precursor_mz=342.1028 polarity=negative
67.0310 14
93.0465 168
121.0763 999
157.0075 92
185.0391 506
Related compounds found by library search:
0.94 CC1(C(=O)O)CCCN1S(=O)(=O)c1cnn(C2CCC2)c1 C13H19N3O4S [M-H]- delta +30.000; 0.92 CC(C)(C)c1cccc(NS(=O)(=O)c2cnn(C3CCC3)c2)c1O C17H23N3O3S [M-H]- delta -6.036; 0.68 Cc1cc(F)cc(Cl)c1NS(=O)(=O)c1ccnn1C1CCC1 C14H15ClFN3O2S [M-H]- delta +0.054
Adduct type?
[M-H]-
What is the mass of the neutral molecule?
343.1103
What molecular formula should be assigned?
C16H17N5O2S
Write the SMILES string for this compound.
S(=O)(=O)(Nc1cc(-c2ccccc2)n[nH]1)c1cnn(C2CCC2)c1
Instrument:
Bruker timsTOF Pro 2
Collision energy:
40 eV
CCS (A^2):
184.8
